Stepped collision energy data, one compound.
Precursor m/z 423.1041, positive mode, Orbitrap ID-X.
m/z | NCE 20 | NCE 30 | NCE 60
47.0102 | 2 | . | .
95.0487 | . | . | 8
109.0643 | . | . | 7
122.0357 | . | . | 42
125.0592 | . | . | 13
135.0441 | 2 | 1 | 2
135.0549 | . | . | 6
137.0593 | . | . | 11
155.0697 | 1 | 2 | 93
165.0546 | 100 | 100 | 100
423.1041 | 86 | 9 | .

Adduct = [M+H]+
Formula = C19H22N2O5S2
Smiles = COc1cc(OC)cc(C(=O)N2CC3CC2CC3NS(=O)(=O)c2cccs2)c1
